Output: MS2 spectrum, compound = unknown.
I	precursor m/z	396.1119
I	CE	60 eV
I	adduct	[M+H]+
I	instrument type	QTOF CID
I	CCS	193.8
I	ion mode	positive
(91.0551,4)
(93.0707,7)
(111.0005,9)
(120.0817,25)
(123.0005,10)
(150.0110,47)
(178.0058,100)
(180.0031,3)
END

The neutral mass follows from [M+H]+ as 396.1119 - 1.0073 = 395.1046 Da.
Accurate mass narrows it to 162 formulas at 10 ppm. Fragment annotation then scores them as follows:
C16H15F2N5O5 +1.3 ppm, 100%
C19H17N5O3S -1.5 ppm, 100%
C21H18ClN3O3 +2.4 ppm, 99%
No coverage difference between C21H18ClN3O3 and C16H15F2N5O5 was observed; formula = C21H18ClN3O3 (+2.4 ppm, RDBE 14).
MS2 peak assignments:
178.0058 C9H5ClNO+, loss of C12H14N2O2
150.0110 C8H5ClN+, loss of C13H14N2O3
120.0817 C8H10N+, loss of C13H9ClN2O3
111.0005 C6H4Cl+, loss of C15H15N3O3
93.0707 C7H9+, loss of C14H10ClN3O3
91.0551 C7H7+, loss of C14H12ClN3O3; benzyl/tropylium
Bond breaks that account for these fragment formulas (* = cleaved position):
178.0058 *c1onc(-c2ccccc2Cl)c1*
120.0817 *N1Cc2ccccc2C1
111.0005 *c1ccccc1Cl
The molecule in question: 3-(2-chlorophenyl)-N-[2-(2,3-dihydro-1H-isoindol-2-yl)-2-oxoethyl]-5-methyl-1,2-oxazole-4-carboxamide (C21H18ClN3O3), SMILES N(CC(=O)N1Cc2ccccc2C1)C(=O)c1c(-c2ccccc2Cl)noc1C.
